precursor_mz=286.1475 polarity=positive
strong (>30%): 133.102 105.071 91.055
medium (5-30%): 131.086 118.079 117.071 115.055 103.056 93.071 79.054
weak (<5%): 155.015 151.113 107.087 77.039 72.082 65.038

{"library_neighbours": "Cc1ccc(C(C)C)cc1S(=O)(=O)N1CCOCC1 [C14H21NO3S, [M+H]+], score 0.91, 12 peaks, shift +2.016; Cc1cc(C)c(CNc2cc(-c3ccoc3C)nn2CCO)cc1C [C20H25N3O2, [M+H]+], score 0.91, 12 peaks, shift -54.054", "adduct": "[M+H]+", "neutral_mass": "285.1399", "formula": "C14H23NO3S", "fragments": "133.102 C10H13+, 118.079 C9H10+, 91.055 C7H7+", "diagnostic_ions": "91.055 = benzyl/tropylium; 77.039 = phenyl", "smiles": "CCC(CO)NS(=O)(=O)c1cc(C(C)C)ccc1C", "instrument": "Bruker timsTOF Pro 2", "collision_energy": "40 eV", "ccs": "165.7"}
